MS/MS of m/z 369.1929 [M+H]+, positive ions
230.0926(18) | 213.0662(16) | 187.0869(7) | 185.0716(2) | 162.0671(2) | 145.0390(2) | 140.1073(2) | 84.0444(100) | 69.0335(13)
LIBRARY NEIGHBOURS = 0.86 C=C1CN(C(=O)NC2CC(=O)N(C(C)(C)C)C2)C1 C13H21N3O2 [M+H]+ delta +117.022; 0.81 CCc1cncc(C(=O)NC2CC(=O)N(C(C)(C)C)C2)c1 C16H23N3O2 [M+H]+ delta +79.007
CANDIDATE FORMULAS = C12H26ClFN8O2 (+1.3 ppm), C20H24N4O3 (+2.1 ppm), C18H34Cl2O3 (-7.8 ppm), C18H23F3N4O (+8.8 ppm), C20H29FO3S (+9.5 ppm); 59 CHNOPSFCl formulas within 10 ppm
FORMULA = C20H24N4O3
GROUPS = amide; lactam; benzene ring
SMILES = O=C(NC1CC(=O)N(C(C)(C)C)C1)c1cccc(-c2noc(C3CC3)n2)c1
INSTRUMENT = Bruker timsTOF Pro 2
COLLISION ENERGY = 40 eV
CCS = 202.1
